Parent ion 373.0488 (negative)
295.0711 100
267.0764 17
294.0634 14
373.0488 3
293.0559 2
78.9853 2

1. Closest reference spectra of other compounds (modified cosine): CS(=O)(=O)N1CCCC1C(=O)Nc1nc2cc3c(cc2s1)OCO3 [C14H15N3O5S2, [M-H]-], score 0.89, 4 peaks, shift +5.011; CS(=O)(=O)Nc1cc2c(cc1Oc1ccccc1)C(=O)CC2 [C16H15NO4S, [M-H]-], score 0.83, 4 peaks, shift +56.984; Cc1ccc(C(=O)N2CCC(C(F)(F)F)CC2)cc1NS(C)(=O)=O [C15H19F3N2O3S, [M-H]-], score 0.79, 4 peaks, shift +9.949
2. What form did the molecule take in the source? [M-H]-
3. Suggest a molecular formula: C17H14N2O6S
4. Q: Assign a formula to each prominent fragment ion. 295.0711 C16H11N2O4-; 294.0634 C16H10N2O4-; 267.0764 C15H11N2O3-
5. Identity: Iguratimod
6. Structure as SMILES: CS(=O)(=O)Nc1cc2occ(NC=O)c(=O)c2cc1Oc1ccccc1
7. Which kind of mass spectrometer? Orbitrap ID-X
8. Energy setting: NCE 30
